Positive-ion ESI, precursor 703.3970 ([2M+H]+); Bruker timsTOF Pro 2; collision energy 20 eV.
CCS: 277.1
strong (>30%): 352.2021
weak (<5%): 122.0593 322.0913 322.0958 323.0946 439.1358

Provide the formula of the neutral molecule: C21H25N3O2
Canonical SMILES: COc1ccc2[nH]cc(C3CCN(C(=O)c4c(C)ccn4C)CC3)c2c1
